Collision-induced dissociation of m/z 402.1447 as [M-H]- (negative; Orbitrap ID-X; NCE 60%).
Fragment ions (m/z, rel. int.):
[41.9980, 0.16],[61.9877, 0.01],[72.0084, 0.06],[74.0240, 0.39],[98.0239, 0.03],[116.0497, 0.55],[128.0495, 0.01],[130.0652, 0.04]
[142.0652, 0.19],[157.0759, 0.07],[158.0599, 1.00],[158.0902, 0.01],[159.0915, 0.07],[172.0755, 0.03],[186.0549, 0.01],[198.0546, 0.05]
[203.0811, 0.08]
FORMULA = C23H21N3O4
SMILES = Cc1cc(=O)n(CC(=O)NC(Cc2c[nH]c3ccccc23)C(=O)O)c2ccccc12
